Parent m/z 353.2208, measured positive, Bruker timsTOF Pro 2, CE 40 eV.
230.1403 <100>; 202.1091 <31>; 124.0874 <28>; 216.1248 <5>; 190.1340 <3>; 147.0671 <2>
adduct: [M+H]+
candidate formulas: C15H25FN8O (0.0 ppm), C18H24N8 (+3.2 ppm), C15H28N8S (-6.4 ppm); 30 CHNOPSFCl formulas within 10 ppm
formula: C18H24N8
smiles: Cc1nc(N2CCCCC2c2nnc3n2CCCC3)c2cnn(C)c2n1
